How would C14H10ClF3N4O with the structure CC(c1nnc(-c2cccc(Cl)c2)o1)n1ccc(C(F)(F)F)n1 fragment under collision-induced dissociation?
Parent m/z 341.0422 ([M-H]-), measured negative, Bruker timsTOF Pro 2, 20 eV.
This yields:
{135.018, 85}
{154.005, 26}
{179.002, 5}
{243.036, 3}
{246.045, 8}
{341.044, 100}
